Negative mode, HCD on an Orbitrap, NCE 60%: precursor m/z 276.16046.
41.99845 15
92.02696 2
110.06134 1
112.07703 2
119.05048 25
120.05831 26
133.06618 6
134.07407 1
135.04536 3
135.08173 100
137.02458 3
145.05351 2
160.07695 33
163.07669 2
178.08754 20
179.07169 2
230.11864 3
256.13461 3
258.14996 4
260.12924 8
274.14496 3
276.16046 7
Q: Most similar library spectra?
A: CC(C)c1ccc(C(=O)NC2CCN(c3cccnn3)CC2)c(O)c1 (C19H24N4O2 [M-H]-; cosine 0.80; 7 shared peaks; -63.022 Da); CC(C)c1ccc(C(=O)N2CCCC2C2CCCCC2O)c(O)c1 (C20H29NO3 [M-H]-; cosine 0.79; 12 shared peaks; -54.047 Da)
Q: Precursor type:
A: [M-H]-
Q: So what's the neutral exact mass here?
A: 277.1678
Q: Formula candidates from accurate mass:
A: C16H23NO3 (-0.2 ppm), C9H23N7OS (-2.7 ppm), C11H24ClN5O (+2.9 ppm), C13H24FNO4 (-4.3 ppm); 6 CHNOPSFCl formulas within 5 ppm
Q: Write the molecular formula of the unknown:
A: C16H23NO3
Q: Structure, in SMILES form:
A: CC(C)c1ccc(C(=O)NC2CCCCC2O)c(O)c1
